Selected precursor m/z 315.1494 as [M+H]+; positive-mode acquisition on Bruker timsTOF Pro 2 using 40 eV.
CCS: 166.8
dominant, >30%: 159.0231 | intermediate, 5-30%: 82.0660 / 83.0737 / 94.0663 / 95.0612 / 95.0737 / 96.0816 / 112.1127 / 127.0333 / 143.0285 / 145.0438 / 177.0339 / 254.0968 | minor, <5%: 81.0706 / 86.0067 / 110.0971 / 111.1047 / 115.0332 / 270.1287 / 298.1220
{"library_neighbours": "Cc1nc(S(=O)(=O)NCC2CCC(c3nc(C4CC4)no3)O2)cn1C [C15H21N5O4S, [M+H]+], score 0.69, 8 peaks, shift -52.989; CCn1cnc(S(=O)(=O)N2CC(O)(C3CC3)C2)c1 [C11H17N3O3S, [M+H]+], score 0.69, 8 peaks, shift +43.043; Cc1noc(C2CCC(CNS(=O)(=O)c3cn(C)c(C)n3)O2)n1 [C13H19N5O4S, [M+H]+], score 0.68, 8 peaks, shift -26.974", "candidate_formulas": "C13H22N4O3S (+2.7 ppm), C14H23N2O4P (+8.2 ppm), C17H24ClFO2 (-8.8 ppm); 39 CHNOPSFCl formulas within 10 ppm", "formula": "C13H22N4O3S", "fragments": "254.0968 C11H16N3O2S+, 145.0438 C5H9N2OS+, 112.1127 C7H14N+, 95.0737 C6H9N+, 95.0612 C5H7N2+", "smiles": "Cc1nc(S(=O)(=O)N2CCCC(CC(N)=O)CC2)cn1C", "name": "2-{1-[(1,2-dimethyl-1H-imidazol-4-yl)sulfonyl]azepan-4-yl}acetamide"}
